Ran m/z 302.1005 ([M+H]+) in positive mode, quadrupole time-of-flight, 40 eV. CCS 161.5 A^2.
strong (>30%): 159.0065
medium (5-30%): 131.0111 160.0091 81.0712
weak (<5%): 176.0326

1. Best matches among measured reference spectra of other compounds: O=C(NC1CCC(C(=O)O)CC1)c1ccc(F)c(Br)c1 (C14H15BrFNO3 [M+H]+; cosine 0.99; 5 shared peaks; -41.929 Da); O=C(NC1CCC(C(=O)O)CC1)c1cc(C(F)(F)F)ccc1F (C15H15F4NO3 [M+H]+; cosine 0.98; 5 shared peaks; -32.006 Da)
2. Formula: C14H14F3NO3
3. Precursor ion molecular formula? C14H15F3NO3+
4. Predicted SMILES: O=C(NC1CCC(C(=O)O)CC1)c1ccc(F)c(F)c1F
5. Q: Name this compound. 4-(2,3,4-trifluorobenzamido)cyclohexane-1-carboxylic acid
